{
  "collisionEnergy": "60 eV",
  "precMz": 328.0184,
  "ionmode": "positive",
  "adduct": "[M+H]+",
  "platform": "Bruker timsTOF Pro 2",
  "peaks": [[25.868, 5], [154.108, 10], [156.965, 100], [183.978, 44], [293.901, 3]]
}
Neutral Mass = 327.0106
Formula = C13H14BrNO4
Fragments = 156.965 C6H6Br+
Smiles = O=C(NC(C(=O)O)c1ccccc1Br)C1CCOC1
Name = 2-(2-bromophenyl)-2-[(oxolan-3-yl)formamido]acetic acid
